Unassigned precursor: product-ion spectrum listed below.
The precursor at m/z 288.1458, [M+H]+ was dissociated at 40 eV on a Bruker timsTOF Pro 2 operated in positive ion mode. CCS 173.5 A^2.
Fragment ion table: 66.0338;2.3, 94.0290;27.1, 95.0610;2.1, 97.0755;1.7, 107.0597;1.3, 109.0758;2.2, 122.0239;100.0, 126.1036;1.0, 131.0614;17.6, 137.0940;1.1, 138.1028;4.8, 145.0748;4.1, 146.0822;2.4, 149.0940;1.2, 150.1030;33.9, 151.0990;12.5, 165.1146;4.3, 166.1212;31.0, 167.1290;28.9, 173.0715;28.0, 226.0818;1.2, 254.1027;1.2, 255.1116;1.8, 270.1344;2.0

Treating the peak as [M+H]+ leaves a neutral of 288.1458 - 1.0073 = 287.1385 Da.
Candidate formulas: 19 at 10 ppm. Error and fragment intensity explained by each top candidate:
C14H17N5O2 +1.0 ppm, 100%
C11H18FN5O3 -2.9 ppm, 98%
C12H22N3O3P -4.7 ppm, 98%
No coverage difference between C14H17N5O2 and C11H18FN5O3 was observed; formula = C14H17N5O2 (+1.0 ppm, RDBE 9).
Fragment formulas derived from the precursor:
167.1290 C8H15N4+, loss of C6H3NO2
165.1146 C8H13N4+, loss of C6H5NO2
151.0990 C7H11N4+, loss of C7H7NO2
150.1030 C8H12N3+, loss of C6H6N2O2
138.1028 C7H12N3+, loss of C7H6N2O2
131.0614 C8H7N2+, loss of C6H11N3O2
122.0239 C6H4NO2+, loss of C8H14N4
94.0290 C5H4NO+, loss of C9H14N4O
Substructure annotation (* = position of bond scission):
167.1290 *NCc1cc(C)nc(N(C)C)n1
165.1146 *NCc1cc(C)nc(N(C)C)n1
150.1030 *Cc1cc(C)nc(N(C)C)n1
138.1028 *c1cc(C)nc(N(C)C)n1
These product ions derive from Cc1cc(CNC(=O)c2ccc(O)nc2)nc(N(C)C)n1, molecular formula C14H17N5O2.
